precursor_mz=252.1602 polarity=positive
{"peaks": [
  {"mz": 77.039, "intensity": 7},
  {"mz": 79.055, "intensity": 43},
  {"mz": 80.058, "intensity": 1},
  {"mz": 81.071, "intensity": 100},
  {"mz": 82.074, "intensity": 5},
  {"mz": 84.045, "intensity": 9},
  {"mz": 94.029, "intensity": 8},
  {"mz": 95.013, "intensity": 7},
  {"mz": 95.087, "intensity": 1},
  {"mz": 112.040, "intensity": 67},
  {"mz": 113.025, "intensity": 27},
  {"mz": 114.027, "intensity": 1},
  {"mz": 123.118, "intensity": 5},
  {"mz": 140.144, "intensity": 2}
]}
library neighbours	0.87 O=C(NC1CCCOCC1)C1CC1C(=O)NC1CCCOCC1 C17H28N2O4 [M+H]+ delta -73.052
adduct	[M+H]+
candidate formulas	C14H21NO3 (+3.1 ppm), C12H23F2NS (+4.0 ppm), C9H22ClN5O (+6.5 ppm); 8 CHNOPSFCl formulas within 10 ppm
formula	C14H21NO3
fragments	112.040 C5H6NO2+, 81.071 C6H9+, 79.055 C6H7+
smiles	O=C(O)C1CC1C(=O)NC1CCCC(C2CC2)C1
name	2-[(3-cyclopropylcyclohexyl)carbamoyl]cyclopropane-1-carboxylic acid
instrument	Bruker timsTOF Pro 2
collision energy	40 eV
